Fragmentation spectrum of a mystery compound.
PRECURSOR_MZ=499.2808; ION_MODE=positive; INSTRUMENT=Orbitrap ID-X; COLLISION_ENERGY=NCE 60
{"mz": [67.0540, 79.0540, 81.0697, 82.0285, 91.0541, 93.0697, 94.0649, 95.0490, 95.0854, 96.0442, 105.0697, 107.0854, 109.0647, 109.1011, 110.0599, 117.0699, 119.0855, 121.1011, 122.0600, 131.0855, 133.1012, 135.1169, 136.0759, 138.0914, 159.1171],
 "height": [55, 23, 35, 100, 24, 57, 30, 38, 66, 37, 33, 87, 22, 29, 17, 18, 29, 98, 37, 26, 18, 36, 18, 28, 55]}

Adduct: [M+H]+
Precursor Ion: C28H39N2O6+
Fragments: 82.0285 C4H4NO+
Formula: C28H38N2O6
Rdbe: 11
Smiles: CC1=CC(C)CC(C)C(Cc2cnco2)OC(=O)C(C)=CC(C)CC(C)C(Cc2cnco2)OC1=O
Name: FW-04-806
